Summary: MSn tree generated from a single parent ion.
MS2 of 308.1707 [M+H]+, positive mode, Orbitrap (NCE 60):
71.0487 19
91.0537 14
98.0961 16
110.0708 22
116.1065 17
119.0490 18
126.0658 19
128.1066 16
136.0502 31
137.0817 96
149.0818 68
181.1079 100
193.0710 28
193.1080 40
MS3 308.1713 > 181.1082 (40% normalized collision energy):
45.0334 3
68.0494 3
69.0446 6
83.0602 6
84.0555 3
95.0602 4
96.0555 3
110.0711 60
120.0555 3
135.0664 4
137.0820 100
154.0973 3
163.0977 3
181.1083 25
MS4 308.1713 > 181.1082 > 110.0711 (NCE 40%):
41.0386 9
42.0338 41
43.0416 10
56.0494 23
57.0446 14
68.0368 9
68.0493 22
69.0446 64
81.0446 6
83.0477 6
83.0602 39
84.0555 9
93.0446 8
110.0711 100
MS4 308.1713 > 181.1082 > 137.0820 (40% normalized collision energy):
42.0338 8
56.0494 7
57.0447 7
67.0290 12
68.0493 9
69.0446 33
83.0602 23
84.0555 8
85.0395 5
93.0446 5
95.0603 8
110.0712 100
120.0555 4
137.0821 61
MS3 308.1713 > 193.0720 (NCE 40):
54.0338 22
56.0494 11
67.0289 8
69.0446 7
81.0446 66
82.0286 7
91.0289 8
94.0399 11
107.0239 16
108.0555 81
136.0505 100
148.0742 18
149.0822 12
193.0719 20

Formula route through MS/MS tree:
C14H22N5O3+ -(C6H9NO2)-> C8H13N4O+ -(C3H5NO)-> C5H8N3+
C14H22N5O3+ -(C6H9NO2)-> C8H13N4O+ -(C2H4O)-> C6H9N4+
C14H22N5O3+ -(C6H13NO)-> C8H9N4O2+
formula	C14H21N5O3
smiles	CCCC(=O)NCC(=O)Nc1cnc(N2CCOCC2)nc1
